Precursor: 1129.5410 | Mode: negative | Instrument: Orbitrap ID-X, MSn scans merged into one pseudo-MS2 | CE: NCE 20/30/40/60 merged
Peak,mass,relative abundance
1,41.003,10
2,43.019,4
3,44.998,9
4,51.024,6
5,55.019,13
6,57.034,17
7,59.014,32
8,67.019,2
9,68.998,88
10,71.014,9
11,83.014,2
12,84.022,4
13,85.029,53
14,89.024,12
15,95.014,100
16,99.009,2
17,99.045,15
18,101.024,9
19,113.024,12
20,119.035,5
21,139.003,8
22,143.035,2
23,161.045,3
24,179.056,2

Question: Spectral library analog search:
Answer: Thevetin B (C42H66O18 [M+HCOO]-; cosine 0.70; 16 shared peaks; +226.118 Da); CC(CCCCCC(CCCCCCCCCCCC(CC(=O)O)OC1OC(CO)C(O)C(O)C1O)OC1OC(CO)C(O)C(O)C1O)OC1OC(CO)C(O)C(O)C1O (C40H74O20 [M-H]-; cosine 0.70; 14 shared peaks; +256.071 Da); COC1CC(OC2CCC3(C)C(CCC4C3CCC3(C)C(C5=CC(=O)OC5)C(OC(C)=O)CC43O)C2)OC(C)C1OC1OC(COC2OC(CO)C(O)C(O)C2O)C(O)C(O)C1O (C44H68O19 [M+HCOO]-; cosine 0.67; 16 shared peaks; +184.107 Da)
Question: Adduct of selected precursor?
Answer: [M-H]-
Question: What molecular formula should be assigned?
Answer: C55H86O24
Question: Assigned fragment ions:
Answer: 113.024 C5H5O3-; 99.045 C5H7O2-; 95.014 C5H3O2-; 85.029 C4H5O2-; 68.998 C3HO2-; 59.014 C2H3O2-; 57.034 C3H5O-; 55.019 C3H3O-
Question: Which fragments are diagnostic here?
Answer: 113.024 = hexuronic-acid or hexose ring fragment; 59.014 = acetate or sugar cross-ring ion
Question: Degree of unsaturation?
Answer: 13
Question: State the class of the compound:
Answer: Prenol lipids / Terpene glycosides
Question: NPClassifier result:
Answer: Terpenoids; Triterpenoids
Question: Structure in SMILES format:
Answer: OCC1OC(OC2C(OC3CCC4(C)C(CCC5(C)C4CC=C4C6CC(C)(C)C(OC(=O)C(C)=CC)C(O)C6(COC(C)=O)C(O)CC45C)C3(C)CO)OC(C(=O)O)C(OC3OC(CO)C(O)C(O)C3O)C2O)C(O)C(O)C1O
